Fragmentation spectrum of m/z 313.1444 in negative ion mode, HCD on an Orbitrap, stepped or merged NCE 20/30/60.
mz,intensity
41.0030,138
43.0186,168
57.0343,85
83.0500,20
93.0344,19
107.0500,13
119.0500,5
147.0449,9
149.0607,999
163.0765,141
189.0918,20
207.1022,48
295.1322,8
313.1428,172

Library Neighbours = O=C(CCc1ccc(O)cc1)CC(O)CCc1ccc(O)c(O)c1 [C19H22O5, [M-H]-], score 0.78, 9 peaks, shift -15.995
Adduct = [M-H]-
Neutral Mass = 314.1518
Candidate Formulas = C17H24F2OS (+0.3 ppm), C19H22O4 (-0.4 ppm), C11H24ClFN4O3 (-1.3 ppm), C14H25F3O2S (-3.4 ppm), C20H23FS (+3.9 ppm); 19 CHNOPSFCl formulas within 5 ppm
Formula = C19H22O4
Smiles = O=C(CCc1ccc(O)cc1)CC(O)CCc1ccc(O)cc1
Name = Platyphyllonol
Main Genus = Alnus
